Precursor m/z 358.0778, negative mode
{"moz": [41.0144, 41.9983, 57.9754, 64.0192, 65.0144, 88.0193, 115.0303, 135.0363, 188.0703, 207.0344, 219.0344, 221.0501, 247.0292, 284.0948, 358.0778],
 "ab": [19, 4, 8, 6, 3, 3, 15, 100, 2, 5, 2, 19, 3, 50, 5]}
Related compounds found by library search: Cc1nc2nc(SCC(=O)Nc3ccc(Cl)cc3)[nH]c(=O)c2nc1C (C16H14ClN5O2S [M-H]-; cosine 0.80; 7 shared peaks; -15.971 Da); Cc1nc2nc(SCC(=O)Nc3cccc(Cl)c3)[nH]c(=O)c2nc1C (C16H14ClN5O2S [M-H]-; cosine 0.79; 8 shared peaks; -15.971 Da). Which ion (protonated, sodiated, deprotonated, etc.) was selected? [M-H]-. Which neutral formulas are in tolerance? C16H14FN5O2S (-0.4 ppm), C16H11F6N3 (-1.8 ppm), C18H15ClFN3O2 (+3.9 ppm), C14H21Cl2F2NO3 (-4.4 ppm); 53 CHNOPSFCl formulas within 5 ppm. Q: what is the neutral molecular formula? C16H14FN5O2S. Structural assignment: Cc1nc2nc(SCC(=O)Nc3ccc(F)cc3)[nH]c(=O)c2nc1C. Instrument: Orbitrap ID-X, MSn scans merged into one pseudo-MS2. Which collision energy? stepped or merged NCE 20/30/40/60.
